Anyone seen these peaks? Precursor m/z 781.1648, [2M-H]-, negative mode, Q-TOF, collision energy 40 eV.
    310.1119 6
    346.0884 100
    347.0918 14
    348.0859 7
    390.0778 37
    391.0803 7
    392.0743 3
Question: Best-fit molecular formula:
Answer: C16H22ClNO6S
Question: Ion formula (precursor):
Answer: C32H43Cl2N2O12S2-
Question: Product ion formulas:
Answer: 390.0778 C16H21ClNO6S-, 346.0884 C15H21ClNO4S-, 310.1119 C15H20NO4S-
Question: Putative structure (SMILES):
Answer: CC(C)(CNS(=O)(=O)c1ccc(C(=O)O)c(Cl)c1)C1(O)CCOCC1
